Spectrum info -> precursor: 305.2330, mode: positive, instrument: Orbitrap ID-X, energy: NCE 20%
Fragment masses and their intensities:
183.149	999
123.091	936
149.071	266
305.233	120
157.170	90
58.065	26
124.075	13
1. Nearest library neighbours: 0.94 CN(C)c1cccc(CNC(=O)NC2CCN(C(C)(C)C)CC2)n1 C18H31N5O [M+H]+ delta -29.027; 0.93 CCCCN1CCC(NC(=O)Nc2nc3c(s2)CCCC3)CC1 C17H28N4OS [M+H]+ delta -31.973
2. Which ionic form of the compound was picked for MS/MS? [M+H]+
3. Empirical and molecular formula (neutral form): C17H28N4O
4. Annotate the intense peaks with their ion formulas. 183.149 C10H19N2O+, 149.071 C8H9N2O+, 123.091 C7H11N2+
5. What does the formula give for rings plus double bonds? 6
6. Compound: 3-[(3-methylpyridin-2-yl)methyl]-1-(2,2,6,6-tetramethylpiperidin-4-yl)urea
7. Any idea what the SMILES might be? Cc1cccnc1CNC(=O)NC1CC(C)(C)NC(C)(C)C1
